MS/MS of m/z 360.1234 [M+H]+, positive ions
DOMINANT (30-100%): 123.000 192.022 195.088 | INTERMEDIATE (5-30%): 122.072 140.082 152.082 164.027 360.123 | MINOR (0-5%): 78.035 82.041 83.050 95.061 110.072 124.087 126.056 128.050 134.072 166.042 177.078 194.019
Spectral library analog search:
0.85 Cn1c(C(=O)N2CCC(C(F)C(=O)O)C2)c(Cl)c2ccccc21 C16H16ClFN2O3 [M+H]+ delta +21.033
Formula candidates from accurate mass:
C11H19F6NO5 (-1.7 ppm), C17H18ClN5O2 (+3.4 ppm), C10H20F3N7S2 (-3.5 ppm), C10H21N3O11 (-4.1 ppm), C11H23ClFN5O3S (-9.2 ppm); 88 CHNOPSFCl formulas within 10 ppm
Formula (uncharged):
C17H18ClN5O2
Major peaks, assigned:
195.088 C8H11N4O2+; 192.022 C10H7ClNO+; 164.027 C9H7ClN+; 152.082 C7H10N3O+; 140.082 C6H10N3O+; 134.072 C7H8N3+; 122.072 C6H8N3+
Enter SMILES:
Cn1c(C(=O)NCC2CCOC2c2ncn[nH]2)c(Cl)c2ccccc21
Instrument:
Bruker timsTOF Pro 2
Collision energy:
stepped 20/40/60 eV
Collision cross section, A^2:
185.0
